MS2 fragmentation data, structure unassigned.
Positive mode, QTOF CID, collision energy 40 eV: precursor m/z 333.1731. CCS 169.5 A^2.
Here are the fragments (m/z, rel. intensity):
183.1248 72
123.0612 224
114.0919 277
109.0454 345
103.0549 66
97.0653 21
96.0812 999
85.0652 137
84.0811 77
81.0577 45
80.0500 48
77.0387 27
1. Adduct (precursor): [M+H]+
2. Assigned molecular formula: C17H21FN4O2
3. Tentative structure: O=C(CCc1ccc(F)cc1)N1CCCC(O)(Cn2ccnn2)C1
